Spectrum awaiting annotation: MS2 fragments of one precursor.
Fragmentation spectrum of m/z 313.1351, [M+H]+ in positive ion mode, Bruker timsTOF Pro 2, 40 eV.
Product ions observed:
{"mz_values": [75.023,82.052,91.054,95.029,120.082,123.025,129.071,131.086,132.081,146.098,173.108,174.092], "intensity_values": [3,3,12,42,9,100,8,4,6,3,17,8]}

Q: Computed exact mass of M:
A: 312.1274
Q: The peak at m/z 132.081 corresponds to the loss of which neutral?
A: C9H8FNO2
Q: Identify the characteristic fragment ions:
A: 91.054 = benzyl/tropylium
Q: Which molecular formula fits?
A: C18H17FN2O2
Q: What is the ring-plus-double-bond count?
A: 11
Q: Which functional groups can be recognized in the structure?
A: amide; lactam; benzene ring; aryl fluoride
Q: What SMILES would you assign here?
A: O=C1CCC(NC(=O)c2cccc(F)c2)C(c2ccccc2)N1
Q: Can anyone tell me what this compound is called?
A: rac-3-fluoro-N-[(2R,3S)-6-oxo-2-phenylpiperidin-3-yl]benzamide
